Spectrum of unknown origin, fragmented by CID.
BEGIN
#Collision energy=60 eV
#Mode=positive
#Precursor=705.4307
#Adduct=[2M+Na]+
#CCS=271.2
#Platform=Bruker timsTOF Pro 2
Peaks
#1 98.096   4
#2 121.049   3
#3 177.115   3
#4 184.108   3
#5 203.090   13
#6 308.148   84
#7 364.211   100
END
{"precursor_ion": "C38H54N10NaO2+", "formula": "C19H27N5O", "rdbe": "9", "smiles": "CC(C)(C)n1ncnc1CNC(=O)NC1CCCc2ccccc2C1"}
